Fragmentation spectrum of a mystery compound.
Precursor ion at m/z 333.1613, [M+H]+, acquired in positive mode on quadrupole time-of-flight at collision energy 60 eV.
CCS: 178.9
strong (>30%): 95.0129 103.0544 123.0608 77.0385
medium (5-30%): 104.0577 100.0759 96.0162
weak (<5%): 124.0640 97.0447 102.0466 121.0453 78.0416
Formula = C18H21FN2O3
Smiles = O=C(NCCCC(=O)N(C)C(C)c1ccc(F)cc1)c1ccco1
